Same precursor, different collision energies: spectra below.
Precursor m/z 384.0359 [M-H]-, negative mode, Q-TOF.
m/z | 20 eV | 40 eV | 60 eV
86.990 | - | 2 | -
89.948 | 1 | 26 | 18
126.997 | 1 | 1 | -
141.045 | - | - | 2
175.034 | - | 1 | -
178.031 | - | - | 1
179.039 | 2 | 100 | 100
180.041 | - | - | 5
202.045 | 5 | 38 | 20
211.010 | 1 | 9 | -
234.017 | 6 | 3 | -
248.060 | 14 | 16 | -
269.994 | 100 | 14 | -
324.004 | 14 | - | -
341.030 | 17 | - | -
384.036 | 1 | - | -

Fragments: 341.030 C13H14ClN4OS2-, 324.004 C13H11ClN3OS2-, 269.994 C10H9ClN3S2-
Formula: C14H16ClN5O2S2
Smiles: Cc1cc(C)c(Nc2nnc(SCCC(=O)NC(N)=O)s2)c(Cl)c1
